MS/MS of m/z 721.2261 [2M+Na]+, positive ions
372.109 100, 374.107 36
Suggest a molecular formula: C17H20ClN3O3
MS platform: Bruker timsTOF Pro 2
Collision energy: 40 eV
Collision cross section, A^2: 252.3
